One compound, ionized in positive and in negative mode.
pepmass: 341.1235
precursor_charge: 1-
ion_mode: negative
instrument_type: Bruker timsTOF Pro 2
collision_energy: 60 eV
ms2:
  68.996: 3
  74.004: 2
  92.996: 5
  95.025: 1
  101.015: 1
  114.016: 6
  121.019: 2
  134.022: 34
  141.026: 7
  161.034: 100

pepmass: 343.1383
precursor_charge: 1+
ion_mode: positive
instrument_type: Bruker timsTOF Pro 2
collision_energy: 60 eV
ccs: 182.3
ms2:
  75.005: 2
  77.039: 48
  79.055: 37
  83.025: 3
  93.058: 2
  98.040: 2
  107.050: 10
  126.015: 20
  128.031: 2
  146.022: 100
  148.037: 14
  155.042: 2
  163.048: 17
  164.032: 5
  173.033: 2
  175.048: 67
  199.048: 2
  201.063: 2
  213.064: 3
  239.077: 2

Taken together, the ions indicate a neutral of 342.1308 from 341.1235 as [M-H]-; 342.1310 from 343.1383 as [M+H]+.
{"formula": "C15H17F3N4O2", "fragments": "from the [M+H]+ precursor, 175.048 C7H6F3N2+, 146.022 C6H3F3N+, 126.015 C6H2F2N+, 79.055 C6H7+, 77.039 C6H5+", "smiles": "C1C(c2nc(C)no2)CC(CNc2cc(C(F)(F)F)ccn2)C1O"}
